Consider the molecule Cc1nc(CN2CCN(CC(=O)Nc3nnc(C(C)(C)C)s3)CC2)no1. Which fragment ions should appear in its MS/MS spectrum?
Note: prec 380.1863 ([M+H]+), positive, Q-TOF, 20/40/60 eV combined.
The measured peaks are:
{ion 70.066: 3 (C4H8N+); ion 82.066: 9 (C5H8N+); ion 83.062: 13 (C4H7N2+); ion 96.069: 4 (C5H8N2+); ion 97.077: 4 (C5H9N2+); ion 98.084: 53 (C5H10N2+); ion 110.074: 3; ion 111.092: 80 (C6H11N2+); ion 152.082: 3 (C7H10N3O+); ion 153.114: 11 (C7H13N4+); ion 158.075: 5 (C6H12N3S+); ion 177.114: 6 (C9H13N4+); ion 195.125: 100 (C9H15N4O+); ion 223.120: 4 (C10H15N4O2+); ion 296.155: 16 (C13H22N5OS+); ion 380.187: 93 (C16H26N7O2S+)}
